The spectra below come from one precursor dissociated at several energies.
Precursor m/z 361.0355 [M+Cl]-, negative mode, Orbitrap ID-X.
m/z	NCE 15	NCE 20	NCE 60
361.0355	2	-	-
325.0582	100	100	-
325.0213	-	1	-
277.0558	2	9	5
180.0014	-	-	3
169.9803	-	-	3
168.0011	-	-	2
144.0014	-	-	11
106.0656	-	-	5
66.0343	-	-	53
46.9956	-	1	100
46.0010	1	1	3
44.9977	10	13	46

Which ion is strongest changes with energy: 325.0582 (C15H15ClFN2OS-) at the low end, 46.9956 (CH3S-) at the high end.
1. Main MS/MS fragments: 325.0582 C15H15ClFN2OS-, 66.0343 C4H4N-, 46.9956 CH3S-
2. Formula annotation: C15H16ClFN2OS
3. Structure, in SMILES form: CSCCC(C(=O)Nc1ccc(F)c(Cl)c1)n1cccc1
